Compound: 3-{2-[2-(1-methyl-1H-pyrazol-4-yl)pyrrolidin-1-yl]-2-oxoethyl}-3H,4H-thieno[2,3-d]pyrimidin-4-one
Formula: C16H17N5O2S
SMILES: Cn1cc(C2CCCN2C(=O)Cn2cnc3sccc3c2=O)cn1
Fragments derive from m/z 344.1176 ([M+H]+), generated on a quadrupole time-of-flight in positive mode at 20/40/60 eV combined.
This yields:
# peak_mz,Int.,Annotation
195.0035,0.05,
193.0070,1.00,C8H5N2O2S+
167.0097,0.05,
165.0122,0.82,C7H5N2OS+
152.1190,0.18,C8H14N3+
135.9856,0.05,C6H2NOS+
135.0922,0.11,C8H11N2+
135.0016,0.82,C6H3N2S+
